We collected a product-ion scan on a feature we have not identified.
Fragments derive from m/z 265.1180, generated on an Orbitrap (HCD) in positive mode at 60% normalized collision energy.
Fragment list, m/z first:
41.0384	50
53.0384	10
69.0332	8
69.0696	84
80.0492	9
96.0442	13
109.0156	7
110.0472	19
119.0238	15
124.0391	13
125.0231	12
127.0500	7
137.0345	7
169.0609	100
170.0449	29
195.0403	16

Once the [M+H]+ adduct is accounted for, M = 265.1180 - 1.0073 = 264.1107 Da.
7 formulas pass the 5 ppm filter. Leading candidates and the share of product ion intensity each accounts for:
C13H16N2O4 -1.1 ppm, 100%
C8H17ClN6O2 +2.2 ppm, 75%
C7H17N6O3P +2.8 ppm, 83%
Unlike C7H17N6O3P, C13H16N2O4 can explain m/z 195.0403, namely as C8H7N2O4+.
Best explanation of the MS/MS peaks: C13H16N2O4 (-1.1 ppm, RDBE 7).
Can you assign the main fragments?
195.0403 C8H7N2O4+, loss of C5H10
169.0609 C7H9N2O3+, loss of C6H8O
119.0238 C6H3N2O+, loss of C7H14O3
110.0472 C5H6N2O+, loss of C8H11O3
96.0442 C5H6NO+, loss of C8H11NO3
69.0696 C5H9+, loss of C8H8N2O4
41.0384 C3H5+, loss of C10H12N2O4
Compound: COC(=O)c1cnc(NC(=O)C(C)C2CC2)c(O)c1; Formula: C13H16N2O4
